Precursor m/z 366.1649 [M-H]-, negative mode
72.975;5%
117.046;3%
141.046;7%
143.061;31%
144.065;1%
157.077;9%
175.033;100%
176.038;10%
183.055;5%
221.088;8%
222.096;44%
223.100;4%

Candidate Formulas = C21H25N3OS (+0.9 ppm), C13H21N9O4 (+1.4 ppm), C15H27ClF5NO (+5.6 ppm), C17H31ClFNO2S (-7.2 ppm); 55 CHNOPSFCl formulas within 10 ppm
Formula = C21H25N3OS
Fragments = 222.096 C12H16NOS-; 221.088 C12H15NOS-; 175.033 C9H7N2S-; 143.061 C9H7N2-; 72.975 C2HOS-
Groups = amide; thioether; benzene ring; imidazole
Smiles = CC(CCc1ccccc1)NC(=O)CSC(C)c1nc2ccccc2[nH]1
Instrument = Bruker timsTOF Pro 2
Collision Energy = 40 eV
Ccs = 189.4
